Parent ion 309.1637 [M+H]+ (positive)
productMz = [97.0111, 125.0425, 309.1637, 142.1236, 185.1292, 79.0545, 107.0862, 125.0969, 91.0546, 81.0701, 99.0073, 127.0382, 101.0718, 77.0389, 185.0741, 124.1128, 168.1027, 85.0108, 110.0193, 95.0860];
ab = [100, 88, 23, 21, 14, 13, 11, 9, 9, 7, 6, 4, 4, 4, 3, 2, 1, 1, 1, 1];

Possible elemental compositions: C16H24N2O2S (+1.9 ppm), C9H21FN8OS (+6.9 ppm), C18H22F2O2 (-7.7 ppm); 28 CHNOPSFCl formulas within 10 ppm. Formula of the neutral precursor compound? C16H24N2O2S. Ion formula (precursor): C16H25N2O2S+. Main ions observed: 142.1236 C8H16NO+, 125.0425 C7H9S+, 97.0111 C5H5S+. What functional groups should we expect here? urea, thiophene. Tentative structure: CCC(NC(=O)NC1CCCC2OCCC12)c1cccs1. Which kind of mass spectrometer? Bruker timsTOF Pro 2. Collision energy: stepped 20/40/60 eV. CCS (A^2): 172.4.
